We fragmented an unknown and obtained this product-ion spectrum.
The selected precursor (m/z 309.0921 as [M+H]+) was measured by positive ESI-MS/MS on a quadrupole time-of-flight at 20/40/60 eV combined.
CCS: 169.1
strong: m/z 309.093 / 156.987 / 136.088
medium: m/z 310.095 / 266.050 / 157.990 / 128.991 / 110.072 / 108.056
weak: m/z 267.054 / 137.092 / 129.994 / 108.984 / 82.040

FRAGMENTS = 266.050 C12H10ClFN3O+; 156.987 C7H3ClFO+; 128.991 C6H3ClF+
FORMULA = C14H14ClFN4O
RDBE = 9
SMILES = CC(NC(=O)c1ccc(F)cc1Cl)c1nnc2n1CCC2
